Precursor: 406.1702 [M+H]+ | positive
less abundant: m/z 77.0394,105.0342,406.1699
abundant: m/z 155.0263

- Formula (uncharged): C21H25ClFN3O2
- Formula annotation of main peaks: 155.0263 C8H8ClO+
- Compute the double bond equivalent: 10
- SMILES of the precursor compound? COc1ccc(CNCCC(=O)N2CCN(c3ccc(F)cc3)CC2)cc1Cl
- Instrument: Bruker timsTOF Pro 2
- Collision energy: 20/40/60 eV combined
- Collision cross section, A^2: 205.0
